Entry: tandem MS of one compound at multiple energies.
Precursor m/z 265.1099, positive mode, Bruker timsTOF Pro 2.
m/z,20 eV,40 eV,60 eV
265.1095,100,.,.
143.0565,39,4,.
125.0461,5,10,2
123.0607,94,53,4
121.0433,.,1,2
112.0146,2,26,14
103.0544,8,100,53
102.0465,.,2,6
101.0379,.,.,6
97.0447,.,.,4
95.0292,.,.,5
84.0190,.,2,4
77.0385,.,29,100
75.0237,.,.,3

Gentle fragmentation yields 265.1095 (C12H14FN4O2+) as the main ion, while stronger fragmentation makes 77.0385 (C6H5+) the main ion.
1. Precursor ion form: [M+H]+
2. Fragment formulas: 143.0565 C4H7N4O2+, 123.0607 C8H8F+, 112.0146 C3H2N3O2+, 103.0544 C8H7+, 77.0385 C6H5+
3. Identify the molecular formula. C12H13FN4O2
4. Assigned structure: CN(CCc1ccccc1F)C(=O)c1nc(=O)[nH][nH]1
